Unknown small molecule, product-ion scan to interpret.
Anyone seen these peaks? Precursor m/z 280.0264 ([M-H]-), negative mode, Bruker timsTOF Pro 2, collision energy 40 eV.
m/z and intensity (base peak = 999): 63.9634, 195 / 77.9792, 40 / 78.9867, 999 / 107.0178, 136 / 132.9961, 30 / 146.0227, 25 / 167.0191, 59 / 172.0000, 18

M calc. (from [M-H]-): 280.0264 + 1.0073 = 281.0337 Da
Formula: C10H10F3NO3S, +1.2 ppm, RDBE 5 (one of 44 candidates at 10 ppm).
MS2 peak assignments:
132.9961 C4H5O3S-, loss of C6H4F3N
107.0178 C3H7O2S-, loss of C7H2F3NO
78.9867 CH3O2S-, loss of C9H6F3NO
63.9634 O2S-, loss of C10H9F3NO
Putative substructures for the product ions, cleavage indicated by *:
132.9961 *C(=O)CS(=O)(=O)CC
107.0178 *CS(=O)(=O)CC
Everything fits c1(F)ccc(NC(=O)CS(=O)(=O)CC)c(F)c1F, a C10H10F3NO3S molecule.
